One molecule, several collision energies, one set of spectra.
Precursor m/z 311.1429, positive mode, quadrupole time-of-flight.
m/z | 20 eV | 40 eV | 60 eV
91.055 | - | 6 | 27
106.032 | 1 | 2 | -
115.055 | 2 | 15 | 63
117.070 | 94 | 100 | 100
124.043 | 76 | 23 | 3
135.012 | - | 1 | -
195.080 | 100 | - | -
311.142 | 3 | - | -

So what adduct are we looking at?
[M+H]+
Peak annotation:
124.043 C3H10NO2S+, 117.070 C9H9+, 115.055 C9H7+, 91.055 C7H7+
Candidate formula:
C15H22N2O3S
Structure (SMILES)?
c1ccc2c(c1)CCC2N(C)CCS(=O)(=O)CCC(N)=O
